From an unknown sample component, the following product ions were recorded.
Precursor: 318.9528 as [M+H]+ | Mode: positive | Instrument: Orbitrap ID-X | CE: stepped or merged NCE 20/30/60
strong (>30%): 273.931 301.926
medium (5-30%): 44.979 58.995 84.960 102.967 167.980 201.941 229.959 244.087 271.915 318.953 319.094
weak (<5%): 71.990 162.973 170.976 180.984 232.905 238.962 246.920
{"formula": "C11H8Cl2N2OS2", "groups": "amide; thioether; benzene ring; thiazole; aryl chloride", "smiles": "NC(=O)CSc1nc(-c2ccc(Cl)cc2Cl)cs1"}
